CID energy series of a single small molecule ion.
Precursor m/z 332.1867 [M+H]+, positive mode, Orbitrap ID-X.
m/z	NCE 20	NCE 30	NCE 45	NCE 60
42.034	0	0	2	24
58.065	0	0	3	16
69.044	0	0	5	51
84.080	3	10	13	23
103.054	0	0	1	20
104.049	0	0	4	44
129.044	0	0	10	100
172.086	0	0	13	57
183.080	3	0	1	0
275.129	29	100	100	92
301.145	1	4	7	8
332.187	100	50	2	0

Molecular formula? C20H21N5. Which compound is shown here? 3-(4-methylpiperazino)-5,6-diphenyl-1,2,4-triazine. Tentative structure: CN1CCN(c2nnc(-c3ccccc3)c(-c3ccccc3)n2)CC1.
